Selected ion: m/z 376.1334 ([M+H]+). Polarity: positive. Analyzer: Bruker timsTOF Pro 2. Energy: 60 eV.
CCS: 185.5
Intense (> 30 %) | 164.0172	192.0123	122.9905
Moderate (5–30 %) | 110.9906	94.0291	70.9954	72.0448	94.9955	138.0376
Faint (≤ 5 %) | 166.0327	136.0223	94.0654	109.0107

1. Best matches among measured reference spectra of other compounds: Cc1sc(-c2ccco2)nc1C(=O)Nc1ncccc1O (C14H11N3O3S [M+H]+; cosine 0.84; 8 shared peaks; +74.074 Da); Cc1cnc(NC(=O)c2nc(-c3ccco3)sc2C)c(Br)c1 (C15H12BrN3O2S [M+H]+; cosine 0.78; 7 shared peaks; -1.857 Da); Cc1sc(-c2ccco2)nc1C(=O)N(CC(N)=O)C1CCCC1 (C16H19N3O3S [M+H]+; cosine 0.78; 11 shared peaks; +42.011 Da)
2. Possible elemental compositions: C16H26NO5PS (-2.2 ppm), C18H21N3O4S (+2.3 ppm), C23H18FNO3 (-2.5 ppm); 103 CHNOPSFCl formulas within 10 ppm
3. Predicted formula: C18H21N3O4S
4. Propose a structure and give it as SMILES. Cc1sc(-c2ccco2)nc1C(=O)N1C(C(=O)N(C)C)CC2OCCC21
